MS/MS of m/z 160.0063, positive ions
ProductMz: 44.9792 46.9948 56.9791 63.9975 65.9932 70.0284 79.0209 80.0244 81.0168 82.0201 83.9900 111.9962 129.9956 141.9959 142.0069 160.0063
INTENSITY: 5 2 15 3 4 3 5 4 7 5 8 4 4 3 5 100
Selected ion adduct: [M+H]+
Give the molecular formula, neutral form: C5H5NO3S
Which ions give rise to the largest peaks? 129.9956 C4H4NO2S+, 83.9900 C3H2NS+
Groups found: carboxylic acid; alcohol; thiazole
Annotation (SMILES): O=C(O)c1csc(CO)n1
Annotated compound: 2-(hydroxymethyl)thiazole-4-carboxylic acid
MS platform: Orbitrap ID-X
Energy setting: stepped or merged NCE 20/60
